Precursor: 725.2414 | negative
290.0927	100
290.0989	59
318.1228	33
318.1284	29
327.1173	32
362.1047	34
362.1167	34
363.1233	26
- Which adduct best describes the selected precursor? [2M-H]-
- Which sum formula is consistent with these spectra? C17H21N3O4S
- Name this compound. 1-ethyl-4-[(4-phenylpiperazin-1-yl)sulfonyl]-1H-pyrrole-2-carboxylic acid
- What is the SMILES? CCn1cc(S(=O)(=O)N2CCN(c3ccccc3)CC2)cc1C(=O)O
- MS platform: Bruker timsTOF Pro 2
- Collision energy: 40 eV
- Collision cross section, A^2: 261.5
